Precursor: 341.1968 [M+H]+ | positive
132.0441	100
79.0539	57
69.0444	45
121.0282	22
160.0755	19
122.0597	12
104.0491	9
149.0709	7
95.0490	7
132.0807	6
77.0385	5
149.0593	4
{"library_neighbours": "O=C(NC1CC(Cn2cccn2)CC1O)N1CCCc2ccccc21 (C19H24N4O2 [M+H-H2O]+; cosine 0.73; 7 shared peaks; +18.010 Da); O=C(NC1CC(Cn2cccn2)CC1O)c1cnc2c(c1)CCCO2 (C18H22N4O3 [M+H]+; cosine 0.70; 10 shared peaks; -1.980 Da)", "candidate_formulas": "C9H22F2N10O2 (0.0 ppm), C16H28ClF3N2 (+0.6 ppm), C19H24N4O2 (-1.2 ppm), C14H25ClN8 (+1.3 ppm), C13H30Cl2N6 (-4.0 ppm); 19 CHNOPSFCl formulas within 5 ppm", "formula": "C19H24N4O2", "fragments": "132.0441 C8H6NO+; 79.0539 C6H7+; 69.0444 C3H5N2+", "smiles": "O=C(NC1CC(Cn2cccn2)CC1O)c1ccc(C2CCC2)nc1", "instrument": "Orbitrap ID-X", "collision_energy": "NCE 60%"}
